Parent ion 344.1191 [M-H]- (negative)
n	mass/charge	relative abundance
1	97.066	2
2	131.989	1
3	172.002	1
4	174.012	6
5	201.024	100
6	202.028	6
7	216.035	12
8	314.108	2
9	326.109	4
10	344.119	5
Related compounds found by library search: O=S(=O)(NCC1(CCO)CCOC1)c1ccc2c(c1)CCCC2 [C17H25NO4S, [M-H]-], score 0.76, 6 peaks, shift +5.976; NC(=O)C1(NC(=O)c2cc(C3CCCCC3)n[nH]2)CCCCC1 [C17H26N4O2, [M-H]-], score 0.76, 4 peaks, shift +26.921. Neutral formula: C16H19N5O2S. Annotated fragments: 326.109 C16H16N5OS-; 216.035 C9H6N5S-; 201.024 C9H5N4S-. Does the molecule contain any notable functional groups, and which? alcohol; thiophene. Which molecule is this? 2-[3-({[3-(thiophen-3-yl)-[1,2,4]triazolo[4,3-b]pyridazin-6-yl]amino}methyl)oxolan-3-yl]ethan-1-ol. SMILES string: OCCC1(CNc2ccc3nnc(-c4ccsc4)n3n2)CCOC1. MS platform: Bruker timsTOF Pro 2. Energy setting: 40 eV. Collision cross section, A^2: 190.6.
